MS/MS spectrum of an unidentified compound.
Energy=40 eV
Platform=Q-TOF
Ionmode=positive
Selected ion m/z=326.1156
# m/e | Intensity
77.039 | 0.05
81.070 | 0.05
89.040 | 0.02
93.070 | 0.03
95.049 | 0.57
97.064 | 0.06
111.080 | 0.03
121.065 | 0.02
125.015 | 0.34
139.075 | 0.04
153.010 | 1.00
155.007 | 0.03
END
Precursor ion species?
[M+H]+
What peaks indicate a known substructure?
125.015 = chlorobenzyl, 77.039 = phenyl
Chemical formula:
C16H20ClNO4
Name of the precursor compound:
3-[(3-chloro-5-methylphenyl)formamido]-2-(oxan-4-yl)propanoic acid
Top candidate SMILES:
Cc1cc(Cl)cc(C(=O)NCC(C(=O)O)C2CCOCC2)c1
